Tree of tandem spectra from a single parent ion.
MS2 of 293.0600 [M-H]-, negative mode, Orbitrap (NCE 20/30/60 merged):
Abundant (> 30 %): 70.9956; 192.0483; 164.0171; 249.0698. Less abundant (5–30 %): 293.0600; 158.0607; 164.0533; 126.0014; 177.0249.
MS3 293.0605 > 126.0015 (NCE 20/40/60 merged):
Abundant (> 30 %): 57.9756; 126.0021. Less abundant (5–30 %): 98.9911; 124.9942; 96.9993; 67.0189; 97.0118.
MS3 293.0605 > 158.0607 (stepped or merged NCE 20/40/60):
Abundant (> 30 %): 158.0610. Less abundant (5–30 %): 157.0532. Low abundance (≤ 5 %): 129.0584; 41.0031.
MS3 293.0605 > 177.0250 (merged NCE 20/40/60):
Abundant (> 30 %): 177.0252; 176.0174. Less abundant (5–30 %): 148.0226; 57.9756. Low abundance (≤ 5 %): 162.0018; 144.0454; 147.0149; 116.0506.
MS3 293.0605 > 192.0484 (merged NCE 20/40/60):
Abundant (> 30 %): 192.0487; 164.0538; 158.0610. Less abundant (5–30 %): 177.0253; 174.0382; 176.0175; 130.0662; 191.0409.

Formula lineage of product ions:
C13H13N2O4S- -(C8H9NO3)-> C5H4NOS-
Which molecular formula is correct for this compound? C13H14N2O4S. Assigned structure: CN(C(=O)c1nc(-c2ccco2)sc1C)C(C)C(=O)O.
